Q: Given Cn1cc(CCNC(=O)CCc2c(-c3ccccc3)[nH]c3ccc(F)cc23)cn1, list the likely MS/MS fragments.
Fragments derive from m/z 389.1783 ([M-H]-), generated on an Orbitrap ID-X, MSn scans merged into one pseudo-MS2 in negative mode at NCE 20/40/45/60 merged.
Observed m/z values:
**above 30% of base peak** 58.0294 [C2H4NO-],124.0877 [C6H10N3-],389.1783 [C23H22FN4O-]
**5-30%** 41.9982 [CNO-],91.0301 [C5H3N2-],93.0457 [C5H5N2-],95.0614 [C5H7N2-],107.0614 [C6H7N2-]
